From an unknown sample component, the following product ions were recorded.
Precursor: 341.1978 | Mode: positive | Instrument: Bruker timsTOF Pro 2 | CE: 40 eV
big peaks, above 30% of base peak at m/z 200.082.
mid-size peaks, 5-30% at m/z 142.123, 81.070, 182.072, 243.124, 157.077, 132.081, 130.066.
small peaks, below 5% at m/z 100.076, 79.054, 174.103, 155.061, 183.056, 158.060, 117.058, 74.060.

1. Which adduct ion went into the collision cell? [M+H]+
2. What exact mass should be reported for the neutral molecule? 340.1899
3. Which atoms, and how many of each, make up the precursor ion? C19H25N4O2+
4. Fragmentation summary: 243.124 C13H15N4O+; 200.082 C11H10N3O+; 182.072 C11H8N3+; 157.077 C10H9N2+; 142.123 C8H16NO+; 132.081 C9H10N+; 130.066 C9H8N+; 81.070 C6H9+
5. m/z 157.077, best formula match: C10H9N2+
6. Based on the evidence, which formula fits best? C19H24N4O2
7. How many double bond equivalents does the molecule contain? 10
8. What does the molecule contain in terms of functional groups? urea, benzene ring, morpholine, pyrazole
9. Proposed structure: C1(C2CCC2)COCCN1C(=O)Nc1nn(C)cc1-c1ccccc1
